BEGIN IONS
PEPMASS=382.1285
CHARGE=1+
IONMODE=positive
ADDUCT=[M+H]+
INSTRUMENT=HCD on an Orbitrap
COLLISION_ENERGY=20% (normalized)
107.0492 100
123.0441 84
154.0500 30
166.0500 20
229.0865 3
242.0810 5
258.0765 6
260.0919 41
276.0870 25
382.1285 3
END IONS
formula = C21H19NO6
name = Lavendustin A
smiles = O=C(O)c1cc(N(Cc2ccccc2O)Cc2cc(O)ccc2O)ccc1O
